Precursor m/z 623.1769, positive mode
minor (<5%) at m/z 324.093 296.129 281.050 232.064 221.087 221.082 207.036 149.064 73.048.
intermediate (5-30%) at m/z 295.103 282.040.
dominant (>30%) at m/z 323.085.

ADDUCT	[2M+Na]+
NEUTRAL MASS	300.0944
FORMULA	C13H17FN2O3S
PRECURSOR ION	C26H34F2N4NaO6S2+
SMILES	Cc1ccc(NC(=O)CN2CCS(=O)(=O)CC2)cc1F
INSTRUMENT	Bruker timsTOF Pro 2
COLLISION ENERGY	20/40/60 eV combined
CCS	234.9
